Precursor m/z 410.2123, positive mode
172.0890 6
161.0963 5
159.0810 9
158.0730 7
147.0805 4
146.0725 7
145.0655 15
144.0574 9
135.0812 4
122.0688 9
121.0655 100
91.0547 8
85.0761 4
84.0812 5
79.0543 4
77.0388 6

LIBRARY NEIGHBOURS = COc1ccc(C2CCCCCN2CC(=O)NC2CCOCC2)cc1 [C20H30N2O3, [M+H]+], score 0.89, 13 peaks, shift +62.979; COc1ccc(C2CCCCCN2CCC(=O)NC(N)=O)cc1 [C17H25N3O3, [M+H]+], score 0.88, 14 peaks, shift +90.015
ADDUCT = [M+H]+
NEUTRAL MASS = 409.2035
CANDIDATE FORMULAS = C20H31N3O4S (+3.7 ppm), C17H29F2N3O6 (+6.3 ppm), C15H32N5O6P (-9.8 ppm); 80 CHNOPSFCl formulas within 10 ppm
FORMULA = C20H31N3O4S
FRAGMENTS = 159.0810 C11H11O+; 145.0655 C10H9O+; 121.0655 C8H9O+
SMILES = c1cc(C2CCCCCN2CC(=O)N2CCN(S(C)(=O)=O)CC2)ccc1OC
INSTRUMENT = Bruker timsTOF Pro 2
COLLISION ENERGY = 60 eV
CCS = 194.4
